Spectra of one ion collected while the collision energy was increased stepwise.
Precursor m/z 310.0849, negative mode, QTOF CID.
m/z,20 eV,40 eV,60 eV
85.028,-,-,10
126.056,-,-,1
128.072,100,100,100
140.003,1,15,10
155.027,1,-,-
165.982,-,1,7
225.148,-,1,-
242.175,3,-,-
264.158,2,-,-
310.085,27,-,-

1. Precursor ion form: [M-H]-
2. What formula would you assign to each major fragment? 140.003 C7H5ClO-; 128.072 C6H10NO2-; 85.028 C4H5O2-
3. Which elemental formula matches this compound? C15H18ClNO4
4. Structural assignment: COc1ccc(Cl)cc1CC(=O)N1CCC(C)(C(=O)O)C1
